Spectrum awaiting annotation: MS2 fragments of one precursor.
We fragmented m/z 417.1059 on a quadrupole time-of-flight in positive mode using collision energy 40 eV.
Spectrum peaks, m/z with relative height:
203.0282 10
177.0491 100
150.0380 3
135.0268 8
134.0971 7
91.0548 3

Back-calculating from [M+H]+, 417.1059 - 1.0073 yields a neutral mass of 416.0986 Da.
Of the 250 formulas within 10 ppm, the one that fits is C19H20N4O3S2 (+2.3 ppm, RDBE 12).
Fragment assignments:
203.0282 C10H7N2OS+, loss of C9H14N2O2S
177.0491 C9H9N2S+, loss of C10H12N2O3S
150.0380 C8H8NS+, loss of C11H13N3O3S
Substructures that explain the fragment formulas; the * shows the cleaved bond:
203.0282 *C(=O)Nc1ncc(-c2ccccc2)s1
177.0491 *Nc1ncc(-c2ccccc2)s1
Spectrum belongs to 1-{[4-(dimethylsulfamoyl)phenyl]methyl}-3-(5-phenyl-1,3-thiazol-2-yl)urea (C19H20N4O3S2); structure given as n1cc(-c2ccccc2)sc1NC(=O)NCc1ccc(S(=O)(=O)N(C)C)cc1.
